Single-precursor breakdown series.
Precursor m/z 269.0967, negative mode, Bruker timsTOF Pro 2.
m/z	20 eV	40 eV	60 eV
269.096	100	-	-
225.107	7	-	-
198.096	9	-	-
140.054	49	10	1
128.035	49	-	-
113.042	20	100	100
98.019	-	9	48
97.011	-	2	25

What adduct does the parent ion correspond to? [M-H]-. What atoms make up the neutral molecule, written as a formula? C12H18N2O3S. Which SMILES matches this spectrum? CCC(NC(=O)c1scnc1C(C)(C)C)C(=O)O.
